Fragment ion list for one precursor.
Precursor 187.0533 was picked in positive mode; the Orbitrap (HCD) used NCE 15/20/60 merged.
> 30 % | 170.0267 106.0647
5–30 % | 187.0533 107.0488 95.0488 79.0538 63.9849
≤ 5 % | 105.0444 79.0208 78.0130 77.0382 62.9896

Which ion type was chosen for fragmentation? [M+H]+. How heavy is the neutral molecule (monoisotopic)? 186.0463. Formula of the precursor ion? C7H11N2O2S+. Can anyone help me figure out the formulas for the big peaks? 170.0267 C7H8NO2S+; 106.0647 C7H8N+; 63.9849 H2NOS+. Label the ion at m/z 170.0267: C7H8NO2S+. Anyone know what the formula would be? C7H10N2O2S. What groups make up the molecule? primary amine, sulfonamide, benzene ring. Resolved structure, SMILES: NCc1ccc(S(N)(=O)=O)cc1. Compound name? mafenide.
